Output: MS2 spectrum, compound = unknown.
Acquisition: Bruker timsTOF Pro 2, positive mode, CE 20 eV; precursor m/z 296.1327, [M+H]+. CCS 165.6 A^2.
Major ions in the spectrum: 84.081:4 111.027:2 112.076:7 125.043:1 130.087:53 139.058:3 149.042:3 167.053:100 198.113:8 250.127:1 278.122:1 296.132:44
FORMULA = C15H21NO3S
SMILES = c1(CCCC(=O)N2CCC(C)(C(=O)O)C2)ccc(C)s1
NAME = 3-methyl-1-[4-(5-methylthiophen-2-yl)butanoyl]pyrrolidine-3-carboxylic acid
